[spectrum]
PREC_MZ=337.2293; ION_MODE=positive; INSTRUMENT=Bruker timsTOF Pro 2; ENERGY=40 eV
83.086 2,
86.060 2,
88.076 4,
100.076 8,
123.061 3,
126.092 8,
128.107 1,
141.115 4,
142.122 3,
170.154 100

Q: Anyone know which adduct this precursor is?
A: [M+H]+
Q: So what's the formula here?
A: C19H29FN2O2
Q: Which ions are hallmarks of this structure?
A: 100.076 = methylene-morpholinium
Q: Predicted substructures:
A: amide, tertiary amine, benzene ring, morpholine, aryl fluoride
Q: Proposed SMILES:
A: CCC(CC)C(C(=O)NCc1ccc(F)c(C)c1)N1CCOCC1
